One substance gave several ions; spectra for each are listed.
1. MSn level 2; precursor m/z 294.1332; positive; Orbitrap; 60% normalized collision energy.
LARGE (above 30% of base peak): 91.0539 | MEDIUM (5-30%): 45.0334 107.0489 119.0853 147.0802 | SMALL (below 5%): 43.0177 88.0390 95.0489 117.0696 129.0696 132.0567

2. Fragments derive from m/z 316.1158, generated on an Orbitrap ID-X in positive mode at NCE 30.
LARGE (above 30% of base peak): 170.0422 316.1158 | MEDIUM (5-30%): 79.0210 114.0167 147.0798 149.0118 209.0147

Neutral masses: 293.1259 from 294.1332 as [M+H]+; 293.1266 from 316.1158 as [M+Na]+.
Question: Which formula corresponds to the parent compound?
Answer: C15H19NO5
Question: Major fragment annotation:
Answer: from the [M+H]+ precursor, 147.0802 C10H11O+, 119.0853 C9H11+, 107.0489 C7H7O+, 91.0539 C7H7+, 45.0334 C2H5O+
Question: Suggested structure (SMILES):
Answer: COC(=O)COCC(=O)NC1CC(C)Oc2ccccc21
